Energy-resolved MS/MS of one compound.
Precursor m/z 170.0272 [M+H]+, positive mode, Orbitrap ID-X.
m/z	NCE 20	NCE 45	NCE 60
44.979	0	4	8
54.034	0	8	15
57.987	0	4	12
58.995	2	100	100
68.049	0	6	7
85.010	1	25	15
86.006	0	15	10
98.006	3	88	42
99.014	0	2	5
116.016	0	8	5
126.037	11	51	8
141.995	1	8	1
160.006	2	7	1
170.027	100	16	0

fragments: 126.037 C6H8NS+; 98.006 C4H4NS+; 86.006 C3H4NS+
formula: C7H7NO2S
smiles: O=C(O)c1cnc(C2CC2)s1
